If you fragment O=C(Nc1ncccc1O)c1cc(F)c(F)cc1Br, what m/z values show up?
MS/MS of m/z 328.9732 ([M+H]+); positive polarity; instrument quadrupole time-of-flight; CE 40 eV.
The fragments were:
strong (>30%): 218.927 [C7H2BrF2O+]
medium (5-30%): 94.030 190.931 [C6H2BrF2+]
weak (<5%): 310.964 [C12H6BrF2N2O+]
